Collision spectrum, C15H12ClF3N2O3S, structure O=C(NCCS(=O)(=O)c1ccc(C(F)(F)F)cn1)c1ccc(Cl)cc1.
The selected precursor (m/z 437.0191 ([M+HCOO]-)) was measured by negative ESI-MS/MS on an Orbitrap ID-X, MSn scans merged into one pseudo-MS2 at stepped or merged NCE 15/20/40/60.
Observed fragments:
> 30 %:
187.0121; 299.0192
5–30 %:
41.9983 [CNO-]; 111.0006 [C6H4Cl-]; 162.0170
≤ 5 %:
139.0112; 154.9903; 159.0174; 161.0330
